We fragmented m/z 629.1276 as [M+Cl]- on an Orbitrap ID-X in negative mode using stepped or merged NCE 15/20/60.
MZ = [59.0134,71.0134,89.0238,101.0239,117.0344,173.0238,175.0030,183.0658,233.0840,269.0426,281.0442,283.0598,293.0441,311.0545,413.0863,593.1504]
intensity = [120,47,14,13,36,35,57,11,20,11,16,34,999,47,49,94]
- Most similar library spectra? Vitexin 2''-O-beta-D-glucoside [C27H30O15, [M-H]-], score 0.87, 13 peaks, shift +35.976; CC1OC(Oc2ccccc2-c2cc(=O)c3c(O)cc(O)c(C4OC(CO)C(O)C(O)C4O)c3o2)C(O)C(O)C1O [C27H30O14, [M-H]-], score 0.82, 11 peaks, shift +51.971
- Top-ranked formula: C27H30O15
- Detected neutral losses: ClH (hydrogen chloride) to 593.1504
- Class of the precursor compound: Flavonoid glycosides
- NP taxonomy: Shikimates and Phenylpropanoids > Flavonoids > Flavones
- Enter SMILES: O=c1cc(-c2ccc(O)cc2)oc2c(C3OC(CO)C(O)C(O)C3O)c(O)c(C3OC(CO)C(O)C(O)C3O)c(O)c12
- Identify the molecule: Vicenin 2
